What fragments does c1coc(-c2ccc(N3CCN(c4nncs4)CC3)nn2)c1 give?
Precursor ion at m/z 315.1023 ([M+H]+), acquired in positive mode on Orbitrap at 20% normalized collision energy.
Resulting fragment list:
strong (>30%): 315.1021 [C14H15N6OS+]
medium (5-30%): 188.0818 [C10H10N3O+] 214.0975 [C12H12N3O+]
weak (<5%): 128.0276 [C4H6N3S+]
